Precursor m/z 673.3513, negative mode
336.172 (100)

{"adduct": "[2M-H]-", "formula": "C20H23N3O2", "fragments": "336.172 C20H22N3O2-", "instrument": "Bruker timsTOF Pro 2", "collision_energy": "40 eV", "ccs": "275.7"}
